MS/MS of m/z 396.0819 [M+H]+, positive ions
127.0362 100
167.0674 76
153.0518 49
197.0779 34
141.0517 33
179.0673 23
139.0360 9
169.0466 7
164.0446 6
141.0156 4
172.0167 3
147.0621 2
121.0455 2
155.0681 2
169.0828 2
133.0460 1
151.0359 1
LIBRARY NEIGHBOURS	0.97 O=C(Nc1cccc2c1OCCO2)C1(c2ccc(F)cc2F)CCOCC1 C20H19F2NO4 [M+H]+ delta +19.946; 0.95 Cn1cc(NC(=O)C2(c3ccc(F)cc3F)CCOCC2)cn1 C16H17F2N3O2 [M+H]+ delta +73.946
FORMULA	C19H16ClF2NO4
SMILES	O=C(Nc1cc2c(cc1Cl)OCO2)C1(c2ccc(F)cc2F)CCOCC1
INSTRUMENT	Bruker timsTOF Pro 2
COLLISION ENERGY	40 eV
CCS	180.9
